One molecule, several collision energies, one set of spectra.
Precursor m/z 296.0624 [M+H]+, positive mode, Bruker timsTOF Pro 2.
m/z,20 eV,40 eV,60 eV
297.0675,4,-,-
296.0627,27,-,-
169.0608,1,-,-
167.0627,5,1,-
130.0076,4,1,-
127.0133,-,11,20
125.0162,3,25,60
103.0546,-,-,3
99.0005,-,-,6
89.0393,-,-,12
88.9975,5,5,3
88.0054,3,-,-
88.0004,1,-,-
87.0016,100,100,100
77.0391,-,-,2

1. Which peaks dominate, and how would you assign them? 89.0393 C7H5+, 87.0016 C2H3N2S+
2. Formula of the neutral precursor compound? C13H14ClN3OS
3. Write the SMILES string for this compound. CC(C)C(NC(=O)c1cnns1)c1ccc(Cl)cc1
4. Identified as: N-[1-(4-chlorophenyl)-2-methylpropyl]-1,2,3-thiadiazole-5-carboxamide
